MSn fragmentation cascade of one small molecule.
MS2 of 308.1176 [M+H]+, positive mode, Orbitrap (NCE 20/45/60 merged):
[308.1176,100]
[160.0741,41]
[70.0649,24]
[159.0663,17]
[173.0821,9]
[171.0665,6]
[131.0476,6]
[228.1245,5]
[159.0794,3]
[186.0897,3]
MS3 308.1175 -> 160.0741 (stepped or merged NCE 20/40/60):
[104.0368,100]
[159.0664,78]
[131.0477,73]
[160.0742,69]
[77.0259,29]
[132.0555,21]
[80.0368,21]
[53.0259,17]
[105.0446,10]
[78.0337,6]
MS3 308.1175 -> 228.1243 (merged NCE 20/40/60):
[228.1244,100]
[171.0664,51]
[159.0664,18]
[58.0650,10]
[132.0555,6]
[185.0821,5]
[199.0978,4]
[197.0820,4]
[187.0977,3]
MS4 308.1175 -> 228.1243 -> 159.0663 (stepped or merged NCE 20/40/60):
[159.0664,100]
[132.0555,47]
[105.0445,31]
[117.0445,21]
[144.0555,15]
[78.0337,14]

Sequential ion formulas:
C13H18N5O2S+ -(C5H10NO2S)-> C8H8N4+
C13H18N5O2S+ -(CH4O2S)-> C12H14N5+ -(C4H7N)-> C8H7N4+
FORMULA: C13H17N5O2S
NAME: N-methyl-N-(1-{pyrido[2,3-d]pyrimidin-4-yl}pyrrolidin-3-yl)methanesulfonamide
SMILES: CN(C1CCN(c2ncnc3ncccc23)C1)S(C)(=O)=O
